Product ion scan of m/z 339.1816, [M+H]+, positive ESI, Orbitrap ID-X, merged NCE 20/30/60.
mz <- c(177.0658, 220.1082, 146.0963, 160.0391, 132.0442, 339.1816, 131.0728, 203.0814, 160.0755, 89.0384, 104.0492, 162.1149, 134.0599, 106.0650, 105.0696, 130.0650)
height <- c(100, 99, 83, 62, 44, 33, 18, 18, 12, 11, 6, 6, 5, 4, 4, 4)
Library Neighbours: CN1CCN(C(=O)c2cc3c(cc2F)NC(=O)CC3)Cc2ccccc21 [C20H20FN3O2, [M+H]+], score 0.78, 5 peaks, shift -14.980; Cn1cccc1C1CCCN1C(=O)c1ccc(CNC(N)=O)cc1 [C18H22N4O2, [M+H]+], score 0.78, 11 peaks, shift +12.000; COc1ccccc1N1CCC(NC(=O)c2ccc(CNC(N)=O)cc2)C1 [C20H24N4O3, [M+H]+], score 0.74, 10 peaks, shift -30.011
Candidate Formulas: C19H22N4O2 (+0.1 ppm), C16H23FN4O3 (-3.2 ppm), C18H26O6 (+4.1 ppm), C17H27N2O3P (-4.7 ppm); 20 CHNOPSFCl formulas within 5 ppm
Formula: C19H22N4O2
Smiles: CN1CCN(C(=O)c2ccc(CNC(N)=O)cc2)Cc2ccccc21
